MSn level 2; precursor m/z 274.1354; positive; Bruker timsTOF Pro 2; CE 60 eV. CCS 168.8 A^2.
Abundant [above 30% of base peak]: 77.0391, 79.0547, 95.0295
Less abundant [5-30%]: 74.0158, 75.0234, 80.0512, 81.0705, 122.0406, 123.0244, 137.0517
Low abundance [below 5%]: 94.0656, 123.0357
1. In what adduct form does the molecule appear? [M+H]+
2. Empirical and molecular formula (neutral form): C15H16FN3O
3. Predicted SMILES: Fc1cccc(-c2nnc(C3CC34CCNCC4)o2)c1
